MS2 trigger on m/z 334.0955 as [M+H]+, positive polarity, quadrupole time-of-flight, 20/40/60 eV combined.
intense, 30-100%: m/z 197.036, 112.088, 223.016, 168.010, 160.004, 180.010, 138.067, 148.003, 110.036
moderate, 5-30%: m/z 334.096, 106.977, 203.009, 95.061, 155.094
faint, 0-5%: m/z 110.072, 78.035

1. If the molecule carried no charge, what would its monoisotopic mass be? 333.0871
2. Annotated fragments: 223.016 C7H6F3N2OS+; 197.036 C6H8F3N2S+; 180.010 C6H5F3NS+; 168.010 C5H5F3NS+; 112.088 C5H10N3+
3. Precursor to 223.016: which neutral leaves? C5H9N3
4. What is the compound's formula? C12H14F3N5OS
5. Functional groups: urea, pyrazole, thiazole, trifluoromethyl
6. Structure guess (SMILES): CCn1cc(NC(=O)NCCc2nc(C(F)(F)F)cs2)cn1
